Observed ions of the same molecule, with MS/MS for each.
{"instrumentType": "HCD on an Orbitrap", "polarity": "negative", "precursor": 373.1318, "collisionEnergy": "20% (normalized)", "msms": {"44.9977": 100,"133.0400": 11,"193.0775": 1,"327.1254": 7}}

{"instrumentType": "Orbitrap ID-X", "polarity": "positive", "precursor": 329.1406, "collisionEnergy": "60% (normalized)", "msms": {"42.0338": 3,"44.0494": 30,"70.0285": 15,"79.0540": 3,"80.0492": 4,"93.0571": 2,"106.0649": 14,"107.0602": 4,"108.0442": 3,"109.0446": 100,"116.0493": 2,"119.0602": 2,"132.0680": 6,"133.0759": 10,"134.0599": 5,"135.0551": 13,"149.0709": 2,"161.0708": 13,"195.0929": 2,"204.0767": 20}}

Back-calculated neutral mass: 328.1336 from 373.1318 as [M+HCOO]-; 328.1333 from 329.1406 as [M+H]+.
FORMULA: C17H17FN4O2
FRAGMENTS: from the [M+HCOO]- precursor, 327.1254 C17H16FN4O2-
SMILES: C(NC(=O)NCCn1cc(-c2ccco2)cn1)c1ccc(F)cc1
